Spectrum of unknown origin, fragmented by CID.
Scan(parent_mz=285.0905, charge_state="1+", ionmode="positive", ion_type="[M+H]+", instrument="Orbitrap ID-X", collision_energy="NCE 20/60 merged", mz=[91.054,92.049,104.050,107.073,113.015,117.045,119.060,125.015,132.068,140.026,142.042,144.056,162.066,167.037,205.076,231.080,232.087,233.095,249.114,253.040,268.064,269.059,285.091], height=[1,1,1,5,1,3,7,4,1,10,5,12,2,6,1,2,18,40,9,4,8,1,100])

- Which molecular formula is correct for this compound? C15H13ClN4
- Which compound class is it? Benzodiazines
- Enter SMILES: Cc1ccc(Nc2nc(N)c3ccccc3n2)cc1Cl
- Library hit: RPW-24
